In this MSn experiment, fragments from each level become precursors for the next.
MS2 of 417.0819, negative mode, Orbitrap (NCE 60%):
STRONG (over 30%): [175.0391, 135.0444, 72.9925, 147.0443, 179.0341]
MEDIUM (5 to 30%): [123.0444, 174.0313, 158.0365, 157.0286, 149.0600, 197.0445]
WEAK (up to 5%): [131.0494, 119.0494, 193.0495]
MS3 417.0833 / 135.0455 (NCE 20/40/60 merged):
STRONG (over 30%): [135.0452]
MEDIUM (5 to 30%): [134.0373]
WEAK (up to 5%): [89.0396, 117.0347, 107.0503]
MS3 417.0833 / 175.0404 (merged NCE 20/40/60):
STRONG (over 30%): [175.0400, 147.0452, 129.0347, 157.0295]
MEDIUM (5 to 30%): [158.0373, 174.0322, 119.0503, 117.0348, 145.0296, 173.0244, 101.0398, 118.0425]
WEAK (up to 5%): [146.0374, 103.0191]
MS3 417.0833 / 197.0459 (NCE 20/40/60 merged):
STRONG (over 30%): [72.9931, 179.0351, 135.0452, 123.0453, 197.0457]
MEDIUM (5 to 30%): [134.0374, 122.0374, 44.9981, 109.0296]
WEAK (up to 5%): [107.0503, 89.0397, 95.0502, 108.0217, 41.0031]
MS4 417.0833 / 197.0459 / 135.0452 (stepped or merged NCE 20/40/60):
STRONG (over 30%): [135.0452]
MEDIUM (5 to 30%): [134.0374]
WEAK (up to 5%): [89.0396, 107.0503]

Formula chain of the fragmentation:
C20H17O10-, minus C12H10O8 gives C8H7O2-
C20H17O10-, minus C10H10O7 gives C10H7O3-
C20H17O10-, minus C11H8O5 gives C9H9O5-, minus CH2O3 gives C8H7O2-
Ion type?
[M-H]-
Empirical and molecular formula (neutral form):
C20H18O10
Chemical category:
Cinnamic acids and derivatives
Biosynthetic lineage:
Shikimates and Phenylpropanoids > Phenylpropanoids (C6-C3)
Exam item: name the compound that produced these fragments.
Salvianolic acid D
Compound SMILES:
O=C(O)Cc1c(C=CC(=O)OC(Cc2ccc(O)c(O)c2)C(=O)O)ccc(O)c1O
